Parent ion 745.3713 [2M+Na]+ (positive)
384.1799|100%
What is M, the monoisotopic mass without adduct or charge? 361.1903. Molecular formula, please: C21H23N5O. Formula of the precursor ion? C42H46N10NaO2+. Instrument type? Bruker timsTOF Pro 2. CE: stepped 20/40/60 eV. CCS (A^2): 265.9.
